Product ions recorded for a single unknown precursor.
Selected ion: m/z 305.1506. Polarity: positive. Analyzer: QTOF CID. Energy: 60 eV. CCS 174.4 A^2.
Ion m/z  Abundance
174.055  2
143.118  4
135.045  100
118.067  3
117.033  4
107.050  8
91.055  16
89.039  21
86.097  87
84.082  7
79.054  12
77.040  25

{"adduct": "[M+H]+", "neutral_mass": "304.1423", "fragments": "135.045 C8H7O2+, 91.055 C7H7+, 89.039 C7H5+, 86.097 C5H12N+, 77.040 C6H5+", "diagnostic_ions": "91.055 = benzyl/tropylium; 84.082 = tetrahydropyridinium (piperidine type); 77.040 = phenyl", "formula": "C16H20N2O4", "smiles": "C(C(=O)NCC(=O)N1CCCCC1)c1cccc(C(=O)O)c1"}
